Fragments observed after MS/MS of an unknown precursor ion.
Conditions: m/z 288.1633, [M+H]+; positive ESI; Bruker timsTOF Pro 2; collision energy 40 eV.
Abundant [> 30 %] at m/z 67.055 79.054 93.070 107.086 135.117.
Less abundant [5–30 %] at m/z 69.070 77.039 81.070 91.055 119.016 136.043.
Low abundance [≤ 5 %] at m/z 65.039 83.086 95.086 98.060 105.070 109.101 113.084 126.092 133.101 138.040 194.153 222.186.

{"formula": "C14H25NO3S", "groups": "amide", "smiles": "O=C(CCCC1CCCCC1)NCC1CS(=O)(=O)C1"}
